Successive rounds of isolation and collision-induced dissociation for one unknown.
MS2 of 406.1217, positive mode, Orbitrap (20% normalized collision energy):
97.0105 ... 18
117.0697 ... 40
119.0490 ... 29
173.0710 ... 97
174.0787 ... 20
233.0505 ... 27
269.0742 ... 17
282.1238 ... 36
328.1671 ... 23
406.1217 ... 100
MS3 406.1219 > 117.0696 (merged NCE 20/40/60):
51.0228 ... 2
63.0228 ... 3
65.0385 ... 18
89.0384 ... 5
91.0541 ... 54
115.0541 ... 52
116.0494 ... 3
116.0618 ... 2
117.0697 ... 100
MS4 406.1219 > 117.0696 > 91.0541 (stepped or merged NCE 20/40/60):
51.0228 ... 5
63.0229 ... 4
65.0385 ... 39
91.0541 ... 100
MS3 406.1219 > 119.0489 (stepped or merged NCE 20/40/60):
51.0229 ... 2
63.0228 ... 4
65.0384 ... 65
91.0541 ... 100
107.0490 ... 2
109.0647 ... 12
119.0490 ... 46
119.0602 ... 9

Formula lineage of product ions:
C22H20N3O3S+ -(C14H13N3O2S)-> C8H7O+
adduct: [M+H]+
formula: C22H19N3O3S
smiles: Cc1ccccc1-c1nnc(COc2ccc(NC(=O)Cc3cccs3)cc2)o1
name: N-(4-{[5-(2-METHYLPHENYL)-1,3,4-OXADIAZOL-2-YL]METHOXY}PHENYL)-2-(THIOPHEN-2-YL)ACETAMIDE
